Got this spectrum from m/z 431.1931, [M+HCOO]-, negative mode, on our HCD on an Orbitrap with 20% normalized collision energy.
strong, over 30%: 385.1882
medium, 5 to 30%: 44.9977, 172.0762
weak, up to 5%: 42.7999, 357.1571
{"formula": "C20H26N4O4", "rdbe": "10", "smiles": "CCOc1ccccc1C(=O)N1CCCC1C(=O)Nc1cnn(CCOC)c1"}
